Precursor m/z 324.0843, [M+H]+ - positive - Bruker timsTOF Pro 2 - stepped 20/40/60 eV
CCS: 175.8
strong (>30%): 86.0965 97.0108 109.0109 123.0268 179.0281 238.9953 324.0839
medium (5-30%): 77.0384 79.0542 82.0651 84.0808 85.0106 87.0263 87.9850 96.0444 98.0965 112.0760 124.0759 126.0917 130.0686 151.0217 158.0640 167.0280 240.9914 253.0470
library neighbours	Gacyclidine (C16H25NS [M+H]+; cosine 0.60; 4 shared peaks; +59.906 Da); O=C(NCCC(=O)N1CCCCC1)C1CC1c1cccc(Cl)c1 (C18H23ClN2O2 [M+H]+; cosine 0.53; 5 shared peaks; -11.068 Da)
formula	C14H17N3O2S2
precursor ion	C14H18N3O2S2+
fragments	238.9953 C9H7N2O2S2+, 158.0640 C7H12NOS+, 97.0108 C5H5S+, 86.0965 C5H12N+, 84.0808 C5H10N+
smiles	CCN(C(=O)CSc1nnc(Cc2cccs2)o1)C1CC1
